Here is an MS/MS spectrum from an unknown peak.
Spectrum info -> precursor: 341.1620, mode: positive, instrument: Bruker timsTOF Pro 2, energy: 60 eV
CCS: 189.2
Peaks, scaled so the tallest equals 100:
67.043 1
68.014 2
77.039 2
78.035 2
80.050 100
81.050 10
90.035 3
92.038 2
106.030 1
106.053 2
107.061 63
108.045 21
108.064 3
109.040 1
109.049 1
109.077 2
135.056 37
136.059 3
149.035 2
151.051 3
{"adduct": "[M+H]+", "neutral_mass": "340.1535", "precursor_ion": "C18H21N4O3+", "fragments": "135.056 C7H7N2O+; 108.045 C6H6NO+; 107.061 C6H7N2+; 90.035 C6H4N+", "formula": "C18H20N4O3", "rdbe": "11", "groups": "amide; benzene ring; pyrazole", "smiles": "CC(C)Cn1ncc(C(=O)Nc2ccc3oc(=O)[nH]c3c2)c1C1CC1"}
